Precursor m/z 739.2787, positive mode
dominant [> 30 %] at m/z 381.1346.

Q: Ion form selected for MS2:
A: [2M+Na]+
Q: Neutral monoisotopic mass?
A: 358.1441
Q: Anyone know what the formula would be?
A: C18H19FN4O3
Q: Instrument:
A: Bruker timsTOF Pro 2
Q: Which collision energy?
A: stepped 20/40/60 eV
Q: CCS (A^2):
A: 260.6
